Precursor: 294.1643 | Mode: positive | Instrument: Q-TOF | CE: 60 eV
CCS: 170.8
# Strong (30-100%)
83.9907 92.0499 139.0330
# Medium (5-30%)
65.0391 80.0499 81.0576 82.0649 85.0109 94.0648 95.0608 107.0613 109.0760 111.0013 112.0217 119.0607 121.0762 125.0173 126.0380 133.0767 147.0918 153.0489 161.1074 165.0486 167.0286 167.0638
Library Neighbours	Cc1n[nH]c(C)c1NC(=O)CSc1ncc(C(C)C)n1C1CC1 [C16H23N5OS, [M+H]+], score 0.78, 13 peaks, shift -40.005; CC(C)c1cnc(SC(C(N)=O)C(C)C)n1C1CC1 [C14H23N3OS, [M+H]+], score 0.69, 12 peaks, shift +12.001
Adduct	[M+H]+
Formula	C15H23N3OS
Fragments	139.0330 C6H7N2S+, 126.0380 C6H8NS+, 92.0499 C6H6N+, 83.9907 C3H2NS+, 80.0499 C5H6N+
Smiles	CC(C)c1cnc(SCC(=O)N(C)C2CC2)n1C1CC1
